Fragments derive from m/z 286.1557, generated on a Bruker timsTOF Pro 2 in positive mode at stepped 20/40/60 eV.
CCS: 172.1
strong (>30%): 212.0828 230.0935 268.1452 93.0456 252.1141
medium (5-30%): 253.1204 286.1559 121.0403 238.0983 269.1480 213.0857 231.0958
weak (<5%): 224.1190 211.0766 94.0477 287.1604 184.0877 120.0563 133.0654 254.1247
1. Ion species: [M+H]+
2. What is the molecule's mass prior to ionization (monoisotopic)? 285.1477
3. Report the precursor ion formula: C16H20N3O2+
4. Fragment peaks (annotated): 268.1452 C16H18N3O+, 252.1141 C15H14N3O+, 230.0935 C12H12N3O2+, 212.0828 C12H10N3O+, 93.0456 C5H5N2+
5. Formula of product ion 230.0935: C12H12N3O2+
6. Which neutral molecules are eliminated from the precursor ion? H2O (water) to 268.1452, C4H8 (butene) to 230.0935
7. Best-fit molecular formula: C16H19N3O2
8. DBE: 9
9. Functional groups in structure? amide, phenol, benzene ring
10. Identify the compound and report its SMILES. Cc1cnc(C(=O)Nc2cc(C(C)(C)C)ccc2O)cn1
11. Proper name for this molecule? N-(5-tert-butyl-2-hydroxyphenyl)-5-methylpyrazine-2-carboxamide
